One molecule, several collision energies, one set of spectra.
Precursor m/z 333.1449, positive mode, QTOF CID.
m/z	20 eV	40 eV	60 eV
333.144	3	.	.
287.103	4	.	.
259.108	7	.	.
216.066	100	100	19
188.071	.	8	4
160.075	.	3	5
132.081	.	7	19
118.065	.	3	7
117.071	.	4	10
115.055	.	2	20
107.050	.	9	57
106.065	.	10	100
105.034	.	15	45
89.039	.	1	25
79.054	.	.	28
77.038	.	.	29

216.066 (C12H10NO3+) is most intense at low collision energy but is overtaken by 106.065 (C7H8N+) at high collision energy.
Adduct: [M+H]+
Fragments: 216.066 C12H10NO3+; 132.081 C9H10N+; 107.050 C7H7O+; 106.065 C7H8N+; 105.034 C7H5O+; 89.039 C7H5+; 79.054 C6H7+; 77.038 C6H5+
Formula: C17H20N2O5
Smiles: CCOC(=O)C(C)NC(=O)c1ccc(CN2C(=O)CCC2=O)cc1
